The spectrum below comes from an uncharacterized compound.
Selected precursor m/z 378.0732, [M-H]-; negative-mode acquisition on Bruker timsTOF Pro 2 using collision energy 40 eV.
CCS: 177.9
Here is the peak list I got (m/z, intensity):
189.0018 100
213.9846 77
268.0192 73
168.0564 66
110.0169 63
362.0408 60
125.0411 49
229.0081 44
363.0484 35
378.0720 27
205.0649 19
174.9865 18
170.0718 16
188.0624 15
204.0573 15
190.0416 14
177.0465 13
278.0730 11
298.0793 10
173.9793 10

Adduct [M-H]- -> M = 378.0732 + 1.0073 = 379.0805 Da
Mass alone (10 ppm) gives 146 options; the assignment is C17H15F2N3O3S, error +0.7 ppm, RDBE 11.
Formulas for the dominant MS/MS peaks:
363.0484 C16H11F2N3O3S-, loss of a methyl radical (CH3)
362.0408 C16H10F2N3O3S-, loss of CH4
188.0624 C10H7FN3-, loss of C7H7FO3S
174.9865 C6H4FO3S-, loss of C11H10FN3
170.0718 C10H8N3-, loss of C7H6F2O3S
168.0564 C10H6N3-, loss of C7H8F2O3S
125.0411 C7H6FO-, loss of C10H8FN3O2S
Fragmentation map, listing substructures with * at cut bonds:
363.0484 *Oc1cc(S(=O)(=O)Nc2ccnn2Cc2ccccc2F)ccc1F
362.0408 *Oc1cc(S(=O)(=O)Nc2ccnn2Cc2ccccc2F)ccc1F
188.0624 *Nc1ccnn1Cc1ccccc1F
174.9865 *Oc1cc(S(*)(=O)=O)ccc1F
Formula C17H15F2N3O3S - structure COc1cc(S(=O)(=O)Nc2ccnn2Cc2ccccc2F)ccc1F.
